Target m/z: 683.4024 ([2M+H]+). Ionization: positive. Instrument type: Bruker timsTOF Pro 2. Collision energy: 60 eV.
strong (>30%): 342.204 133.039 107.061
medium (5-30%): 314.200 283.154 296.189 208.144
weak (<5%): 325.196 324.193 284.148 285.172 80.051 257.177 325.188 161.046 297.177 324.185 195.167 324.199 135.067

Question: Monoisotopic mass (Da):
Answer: 341.1964
Question: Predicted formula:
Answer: C17H23N7O
Question: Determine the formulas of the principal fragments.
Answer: 342.204 C17H24N7O+, 324.193 C17H22N7+, 208.144 C11H18N3O+, 133.039 C7H5N2O+, 107.061 C6H7N2+
Question: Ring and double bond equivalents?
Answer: 10
Question: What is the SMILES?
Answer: CC(Cc1cc(NC(=O)c2cnc3c(c2)nnn3C)[nH]n1)C(C)(C)C
